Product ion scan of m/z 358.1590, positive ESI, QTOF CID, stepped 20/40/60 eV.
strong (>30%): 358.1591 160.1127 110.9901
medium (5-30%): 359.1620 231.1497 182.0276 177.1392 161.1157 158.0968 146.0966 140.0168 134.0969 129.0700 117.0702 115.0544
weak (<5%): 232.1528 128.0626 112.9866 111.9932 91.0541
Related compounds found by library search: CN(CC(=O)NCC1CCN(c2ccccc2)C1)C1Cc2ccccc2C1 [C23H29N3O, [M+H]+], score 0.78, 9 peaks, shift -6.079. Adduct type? [M+H]+. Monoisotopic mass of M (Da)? 357.1511. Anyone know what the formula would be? C19H23N3O2S. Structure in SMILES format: C(CNC(=O)c1ccsc1)C(=O)NC1CCN(C)C1c1ccccc1.
